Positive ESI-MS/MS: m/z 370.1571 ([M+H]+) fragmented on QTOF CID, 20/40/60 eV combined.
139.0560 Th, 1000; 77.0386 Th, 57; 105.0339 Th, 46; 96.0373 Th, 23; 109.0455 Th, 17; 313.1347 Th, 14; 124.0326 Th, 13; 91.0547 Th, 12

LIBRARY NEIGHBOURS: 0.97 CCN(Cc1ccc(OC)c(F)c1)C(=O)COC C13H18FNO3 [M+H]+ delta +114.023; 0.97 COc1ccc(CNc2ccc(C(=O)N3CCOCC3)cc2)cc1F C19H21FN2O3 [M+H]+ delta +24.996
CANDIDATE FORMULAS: C20H20FN3O3 (+2.6 ppm), C12H19N9O5 (-3.0 ppm), C15H26F3N3S2 (-6.0 ppm); 76 CHNOPSFCl formulas within 10 ppm
FORMULA: C20H20FN3O3
FRAGMENTS: 139.0560 C8H8FO+, 105.0339 C7H5O+, 77.0386 C6H5+
SMILES: n1c(C(=O)N(C)Cc2ccc(OC)c(F)c2)c(OC)cn1-c1ccccc1
